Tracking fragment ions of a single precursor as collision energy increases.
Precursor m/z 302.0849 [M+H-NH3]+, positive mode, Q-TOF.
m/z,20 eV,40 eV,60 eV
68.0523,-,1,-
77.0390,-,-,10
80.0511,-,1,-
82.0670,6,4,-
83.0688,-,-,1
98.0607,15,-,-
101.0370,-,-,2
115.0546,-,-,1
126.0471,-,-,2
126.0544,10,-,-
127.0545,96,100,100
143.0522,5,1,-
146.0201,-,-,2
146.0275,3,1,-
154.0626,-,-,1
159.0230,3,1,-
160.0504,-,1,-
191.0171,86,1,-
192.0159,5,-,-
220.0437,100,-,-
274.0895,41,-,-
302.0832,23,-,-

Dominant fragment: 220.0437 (C11H10NO2S+) at low energy, 127.0545 (C10H7+) at high energy.
Annotated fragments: 274.0895 C15H16NO2S+, 220.0437 C11H10NO2S+, 191.0171 C10H7O2S+, 127.0545 C10H7+, 98.0607 C5H8NO+. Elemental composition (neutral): C16H18N2O3S. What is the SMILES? NC(=O)C1CCN(S(=O)(=O)c2cccc3ccccc23)CC1.
